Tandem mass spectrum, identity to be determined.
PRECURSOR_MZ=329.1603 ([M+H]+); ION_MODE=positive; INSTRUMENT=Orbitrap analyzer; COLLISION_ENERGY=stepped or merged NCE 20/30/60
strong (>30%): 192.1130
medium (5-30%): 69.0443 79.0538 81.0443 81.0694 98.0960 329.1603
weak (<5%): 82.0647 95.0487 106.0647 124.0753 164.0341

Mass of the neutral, [M+H]+ basis: 329.1603 - 1.0073 = 328.1530 Da
Entry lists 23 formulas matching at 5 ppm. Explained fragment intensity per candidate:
C12H21ClN8O +1.0 ppm, 100%
C11H21N8O2P +1.6 ppm, 98%
C17H20N4O3 -1.6 ppm, 100%
Tie-break: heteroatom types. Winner C17H20N4O3 (-1.6 ppm, RDBE 10); runner-up C12H21ClN8O needs more element kinds.
Identify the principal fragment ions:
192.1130 C10H14N3O+, loss of C7H7NO2
164.0341 C8H6NO3+, loss of C9H15N3
124.0753 C7H10NO+, loss of C10H11N3O2
106.0647 C7H8N+, loss of C10H13N3O3
98.0960 C6H12N+, loss of C11H9N3O3
81.0694 C6H9+, loss of C11H12N4O3
81.0443 C4H5N2+, loss of C13H16N2O3
79.0538 C6H7+, loss of C11H14N4O3
69.0443 C3H5N2+, loss of C14H16N2O3
Cleaved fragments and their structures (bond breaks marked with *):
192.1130 *C(=O)N1CCC(Cn2cccn2)CC1
164.0341 *C(=O)Nc1ccc2c(c1)OCO2
124.0753 *CC1CCN(C(*)=O)CC1
98.0960 *CC1CCN(*)CC1
ID: O=C(Nc1ccc2c(c1)OCO2)N1CCC(Cn2cccn2)CC1  FORMULA: C17H20N4O3
